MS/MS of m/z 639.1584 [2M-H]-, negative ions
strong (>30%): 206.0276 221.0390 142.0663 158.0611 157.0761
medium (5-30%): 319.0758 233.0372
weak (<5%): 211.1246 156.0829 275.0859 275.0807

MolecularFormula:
C15H16N2O4S
Index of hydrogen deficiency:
9
Groups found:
carboxylic acid, sulfonamide, benzene ring, pyridine
Annotated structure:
Cc1cnc2c(S(=O)(=O)NC3CC(C(=O)O)C3)cccc2c1
Name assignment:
3-(3-methylquinoline-8-sulfonamido)cyclobutane-1-carboxylic acid
Which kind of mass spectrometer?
Bruker timsTOF Pro 2
Which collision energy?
60 eV
CCS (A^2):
229.1
